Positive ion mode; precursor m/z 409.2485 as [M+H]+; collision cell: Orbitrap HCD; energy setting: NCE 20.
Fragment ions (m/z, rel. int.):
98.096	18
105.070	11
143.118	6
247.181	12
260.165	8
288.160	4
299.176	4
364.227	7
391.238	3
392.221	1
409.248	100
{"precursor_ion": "C25H33N2O3+", "fragments": "247.181 C15H23N2O+, 105.070 C8H9+, 98.096 C6H12N+", "formula": "C25H32N2O3", "groups": "amide; methoxy; benzene ring; piperidine", "smiles": "COc1ccc(CCC(=O)N2CCCC(C)(C(=O)NCc3ccccc3C)C2)cc1", "name": "1-[3-(4-METHOXYPHENYL)PROPANOYL]-3-METHYL-N-[(2-METHYLPHENYL)METHYL]PIPERIDINE-3-CARBOXAMIDE"}
